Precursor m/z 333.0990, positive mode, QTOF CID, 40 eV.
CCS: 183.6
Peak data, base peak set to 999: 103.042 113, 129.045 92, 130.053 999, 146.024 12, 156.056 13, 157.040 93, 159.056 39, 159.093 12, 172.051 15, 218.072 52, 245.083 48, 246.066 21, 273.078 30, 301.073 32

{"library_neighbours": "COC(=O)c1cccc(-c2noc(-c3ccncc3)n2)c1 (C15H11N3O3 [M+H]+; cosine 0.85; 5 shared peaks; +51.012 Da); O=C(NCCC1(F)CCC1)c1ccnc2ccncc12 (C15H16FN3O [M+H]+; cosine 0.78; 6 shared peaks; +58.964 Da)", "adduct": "[M+H]+", "neutral_mass": "332.0909", "formula": "C18H12N4O3", "fragments": "301.073 C17H9N4O2+, 273.078 C16H9N4O+, 245.083 C15H9N4+, 159.056 C9H7N2O+, 157.040 C9H5N2O+, 130.053 C8H6N2+, 129.045 C8H5N2+", "smiles": "COC(=O)c1cccc(-c2noc(-c3ccnc4ccncc34)n2)c1"}
